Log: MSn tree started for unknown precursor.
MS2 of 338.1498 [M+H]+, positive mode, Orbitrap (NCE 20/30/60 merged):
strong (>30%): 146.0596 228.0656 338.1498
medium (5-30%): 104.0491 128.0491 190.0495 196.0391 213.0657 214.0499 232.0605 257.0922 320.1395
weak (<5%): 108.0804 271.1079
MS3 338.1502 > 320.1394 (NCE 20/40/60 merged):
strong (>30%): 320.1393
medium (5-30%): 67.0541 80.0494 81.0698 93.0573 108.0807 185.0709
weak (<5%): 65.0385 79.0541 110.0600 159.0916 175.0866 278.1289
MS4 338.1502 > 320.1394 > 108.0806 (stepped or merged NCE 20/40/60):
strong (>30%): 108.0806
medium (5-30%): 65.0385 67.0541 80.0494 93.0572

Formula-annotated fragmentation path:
C19H20N3O3+ -(H2O)-> C19H18N3O2+
- Deduce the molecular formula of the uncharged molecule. C19H19N3O3
- Structural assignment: COc1cc(=O)n(-c2ccccc2)cc1C(=O)NCCn1cccc1
